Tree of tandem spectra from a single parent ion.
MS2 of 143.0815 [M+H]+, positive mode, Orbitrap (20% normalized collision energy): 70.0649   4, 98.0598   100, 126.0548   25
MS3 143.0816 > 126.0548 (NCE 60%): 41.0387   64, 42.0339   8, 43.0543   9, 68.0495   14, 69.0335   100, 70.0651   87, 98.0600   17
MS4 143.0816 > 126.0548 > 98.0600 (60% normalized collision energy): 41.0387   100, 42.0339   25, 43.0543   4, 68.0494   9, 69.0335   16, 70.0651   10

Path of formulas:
C6H11N2O2+ -(H3N)-> C6H8NO2+ -(CO)-> C5H8NO+
Formula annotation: C6H10N2O2. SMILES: NC(=O)CN1CCCC1=O. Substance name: piracetam.
